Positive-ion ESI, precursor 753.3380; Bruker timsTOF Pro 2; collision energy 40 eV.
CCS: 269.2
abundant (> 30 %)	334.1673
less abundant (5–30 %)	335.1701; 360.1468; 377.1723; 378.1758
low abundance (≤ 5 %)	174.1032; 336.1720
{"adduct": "[2M+H]+", "formula": "C20H20N6O2", "groups": "amide, urea, benzene ring, pyridine, pyrazole", "smiles": "CCc1c(C(=O)Nc2ccc3c(c2)N(C(N)=O)CC3)cnn1-c1ccccn1", "name": "6-[5-ethyl-1-(pyridin-2-yl)-1H-pyrazole-4-amido]-2,3-dihydro-1H-indole-1-carboxamide"}
